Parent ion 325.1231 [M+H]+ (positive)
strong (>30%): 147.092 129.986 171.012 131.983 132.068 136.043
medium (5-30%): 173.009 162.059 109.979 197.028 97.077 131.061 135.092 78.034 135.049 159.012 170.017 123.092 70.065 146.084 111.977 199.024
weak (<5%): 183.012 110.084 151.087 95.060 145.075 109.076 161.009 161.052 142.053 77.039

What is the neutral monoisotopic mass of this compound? 324.1153. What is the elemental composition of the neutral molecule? C15H18ClFN4O. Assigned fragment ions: 197.028 C9H7ClFN2+; 171.012 C7H5ClFN2+; 162.059 C9H7FN2+; 147.092 C9H11N2+; 136.043 C7H5FN2+; 132.068 C8H8N2+; 129.986 C5H2ClFN+; 109.979 C5HClN+. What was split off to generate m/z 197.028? C6H12N2O. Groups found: methoxy, pyridine, pyrrolidine, imidazole, aryl fluoride, aryl chloride. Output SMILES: COC1CC(c2nc(C)c(C)[nH]2)N(c2ncc(Cl)cc2F)C1. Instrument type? Bruker timsTOF Pro 2. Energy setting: 60 eV. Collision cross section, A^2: 174.7.
